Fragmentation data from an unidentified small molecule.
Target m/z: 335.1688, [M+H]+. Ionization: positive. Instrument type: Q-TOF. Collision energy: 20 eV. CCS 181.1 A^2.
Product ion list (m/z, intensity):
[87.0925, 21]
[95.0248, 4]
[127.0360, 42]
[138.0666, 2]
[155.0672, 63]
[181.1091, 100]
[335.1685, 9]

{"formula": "C17H20F2N4O", "groups": "amide; tertiary amine; benzene ring; piperazine; pyrazole; aryl fluoride", "smiles": "CCC(c1ccc(F)cc1F)N1CCN(C(=O)c2cn[nH]c2)CC1", "name": "1-[1-(2,4-difluorophenyl)propyl]-4-(1H-pyrazole-4-carbonyl)piperazine"}
